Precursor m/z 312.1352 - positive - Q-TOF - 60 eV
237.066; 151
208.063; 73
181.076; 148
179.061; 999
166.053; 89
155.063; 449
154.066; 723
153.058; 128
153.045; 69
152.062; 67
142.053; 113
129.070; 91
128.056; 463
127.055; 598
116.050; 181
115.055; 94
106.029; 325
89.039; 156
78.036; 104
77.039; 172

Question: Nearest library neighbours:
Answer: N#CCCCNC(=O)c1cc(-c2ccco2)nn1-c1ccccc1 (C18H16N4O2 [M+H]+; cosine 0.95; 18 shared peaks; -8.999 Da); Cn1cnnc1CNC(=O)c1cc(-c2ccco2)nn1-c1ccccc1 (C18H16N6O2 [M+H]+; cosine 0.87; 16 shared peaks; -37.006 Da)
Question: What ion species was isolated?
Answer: [M+H]+
Question: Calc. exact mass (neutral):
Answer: 311.1270
Question: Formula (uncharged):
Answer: C17H17N3O3
Question: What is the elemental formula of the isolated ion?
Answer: C17H18N3O3+
Question: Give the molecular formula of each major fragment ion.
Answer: 237.066 C14H9N2O2+; 208.063 C13H8N2O+; 181.076 C12H9N2+; 179.061 C12H7N2+; 155.063 C10H7N2+; 153.045 C10H5N2+; 142.053 C9H6N2+; 77.039 C6H5+
Question: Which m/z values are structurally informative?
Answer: 77.039 = phenyl
Question: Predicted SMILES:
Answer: n1c(-c2ccco2)cc(C(=O)NC(C)CO)n1-c1ccccc1
Question: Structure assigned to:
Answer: 3-(furan-2-yl)-N-[(2S)-1-hydroxypropan-2-yl]-1-phenyl-1H-pyrazole-5-carboxamide
